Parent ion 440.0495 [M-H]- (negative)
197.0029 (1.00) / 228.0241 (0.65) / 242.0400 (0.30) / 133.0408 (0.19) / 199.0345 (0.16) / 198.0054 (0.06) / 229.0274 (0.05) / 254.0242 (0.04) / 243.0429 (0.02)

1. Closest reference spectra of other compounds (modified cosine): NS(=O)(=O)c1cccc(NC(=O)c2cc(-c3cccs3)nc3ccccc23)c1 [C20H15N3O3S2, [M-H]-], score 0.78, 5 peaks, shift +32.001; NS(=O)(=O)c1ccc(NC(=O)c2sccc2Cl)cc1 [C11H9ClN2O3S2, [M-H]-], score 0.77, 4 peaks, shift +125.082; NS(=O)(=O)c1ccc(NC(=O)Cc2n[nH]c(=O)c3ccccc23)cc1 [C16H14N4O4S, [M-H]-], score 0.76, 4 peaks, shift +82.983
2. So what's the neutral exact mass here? 441.0565
3. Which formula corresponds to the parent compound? C19H15N5O4S2
4. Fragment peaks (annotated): 242.0400 C12H8N3OS-; 228.0241 C11H6N3OS-; 197.0029 C7H5N2O3S-
5. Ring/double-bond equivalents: 15
6. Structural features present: amide, sulfonamide, benzene ring, pyrimidine
7. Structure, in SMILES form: NS(=O)(=O)c1cccc(NC(=O)Cn2cnc3c(-c4ccccc4)nsc3c2=O)c1
8. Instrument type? Bruker timsTOF Pro 2
9. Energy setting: 40 eV
10. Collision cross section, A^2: 207.8
